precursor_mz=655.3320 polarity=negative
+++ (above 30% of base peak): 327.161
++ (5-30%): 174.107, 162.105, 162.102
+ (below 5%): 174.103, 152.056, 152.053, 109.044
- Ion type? [2M-H]-
- Based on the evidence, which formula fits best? C18H21FN4O
- Canonical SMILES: Cc1ccc(C(=O)N2CCC(c3n[nH]c(C4CC4)n3)CC2)cc1F
- Identify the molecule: 4-(5-cyclopropyl-1H-1,2,4-triazol-3-yl)-1-(3-fluoro-4-methylbenzoyl)piperidine
- MS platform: Bruker timsTOF Pro 2
- Which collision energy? 60 eV
- CCS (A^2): 266.7
